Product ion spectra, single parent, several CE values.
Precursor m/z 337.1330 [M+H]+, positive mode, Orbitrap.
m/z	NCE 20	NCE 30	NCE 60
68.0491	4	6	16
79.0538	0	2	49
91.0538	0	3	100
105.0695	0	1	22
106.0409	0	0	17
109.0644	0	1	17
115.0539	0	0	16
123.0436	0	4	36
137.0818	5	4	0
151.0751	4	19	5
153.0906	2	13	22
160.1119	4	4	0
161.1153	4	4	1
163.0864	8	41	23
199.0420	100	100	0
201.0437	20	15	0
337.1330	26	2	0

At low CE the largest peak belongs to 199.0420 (C9H11O3S+); by high CE, 91.0538 (C7H7+) is largest.
Formula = C15H20N4O3S
Smiles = CCOc1ccc(S(=O)(=O)N2CCC(n3nccn3)C2)cc1C
